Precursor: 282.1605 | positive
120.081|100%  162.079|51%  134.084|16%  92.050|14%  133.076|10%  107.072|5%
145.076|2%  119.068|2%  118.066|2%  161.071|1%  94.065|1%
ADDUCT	[M+H]+
FORMULA	C17H19N3O
SMILES	n1ccc(C)cc1C(C)Nc1ccc2c(c1)CCC(=O)N2
INSTRUMENT	Bruker timsTOF Pro 2
COLLISION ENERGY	40 eV
CCS	175.7
